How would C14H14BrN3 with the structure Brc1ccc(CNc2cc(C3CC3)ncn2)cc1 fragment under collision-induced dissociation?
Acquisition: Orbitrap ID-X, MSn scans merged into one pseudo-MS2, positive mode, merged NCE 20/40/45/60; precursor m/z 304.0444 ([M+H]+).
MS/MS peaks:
mzs = np.array([63.0228,64.0307,89.0385,90.0463,168.9647,224.1183,225.1262,304.0444])
intensities = np.array([0.10,0.03,0.50,0.50,1.00,0.09,0.06,0.53])
ion = ["","","C7H5+","C7H6+","C7H6Br+","C14H14N3+","C14H15N3+","C14H15BrN3+"]
